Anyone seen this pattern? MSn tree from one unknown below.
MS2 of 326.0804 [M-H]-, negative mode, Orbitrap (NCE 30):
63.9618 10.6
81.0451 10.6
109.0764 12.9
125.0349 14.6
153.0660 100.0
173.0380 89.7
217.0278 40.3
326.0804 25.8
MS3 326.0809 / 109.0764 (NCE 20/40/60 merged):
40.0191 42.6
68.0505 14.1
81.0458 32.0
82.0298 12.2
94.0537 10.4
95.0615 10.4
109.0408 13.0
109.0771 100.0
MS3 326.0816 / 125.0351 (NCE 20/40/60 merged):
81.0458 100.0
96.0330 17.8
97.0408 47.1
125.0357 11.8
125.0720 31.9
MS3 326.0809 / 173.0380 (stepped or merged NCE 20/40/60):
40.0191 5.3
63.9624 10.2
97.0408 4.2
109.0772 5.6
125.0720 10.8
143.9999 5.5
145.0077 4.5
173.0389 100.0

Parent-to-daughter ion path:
C13H16N3O5S-, minus C7H7NO5S gives C6H9N2-
C13H16N3O5S-, minus C7H7NO3 gives C6H9N2O2S-
1. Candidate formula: C13H17N3O5S
2. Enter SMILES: CCN1C=C(C(=O)OCc2c(C)noc2C)C(C)=NS1(=O)=O
3. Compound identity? (3,5-DIMETHYL-4-ISOXAZOLYL)METHYL 2-ETHYL-5-METHYL-2H-1,2,6-THIADIAZINE-4-CARBOXYLATE 1,1-DIOXIDE
